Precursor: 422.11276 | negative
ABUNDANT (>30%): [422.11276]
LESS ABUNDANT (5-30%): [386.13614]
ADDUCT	[M+Cl]-
FORMULA	C20H22FN3O2S
FRAGMENTS	386.13614 C20H21FN3O2S-
RDBE	11
GROUPS	amide; alcohol; benzene ring; thiophene; pyrazole; aryl fluoride
SMILES	Cn1nc(-c2ccc(F)cc2)cc1C(=O)NCCC(CCO)c1cccs1
INSTRUMENT	Orbitrap ID-X
COLLISION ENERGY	NCE 15
